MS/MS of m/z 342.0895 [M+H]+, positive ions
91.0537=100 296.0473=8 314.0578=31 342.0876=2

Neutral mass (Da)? 341.0819
Formula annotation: C19H16ClNO3
What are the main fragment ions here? 314.0578 C17H13ClNO3+; 296.0473 C17H11ClNO2+; 91.0537 C7H7+
Can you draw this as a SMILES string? O(CC)C(=O)c1cnc2cc(Cl)ccc2c1OCc1ccccc1
MS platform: Orbitrap ID-X
Energy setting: NCE 30%
